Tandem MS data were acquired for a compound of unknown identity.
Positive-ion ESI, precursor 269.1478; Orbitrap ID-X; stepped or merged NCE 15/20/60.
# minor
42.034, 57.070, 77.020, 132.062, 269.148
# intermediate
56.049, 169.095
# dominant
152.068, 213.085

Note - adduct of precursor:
[M+H]+
What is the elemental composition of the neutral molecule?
C11H19F3N2O2
Output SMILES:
CC(C)(C)OC(=O)NC1CNCC(C(F)(F)F)C1
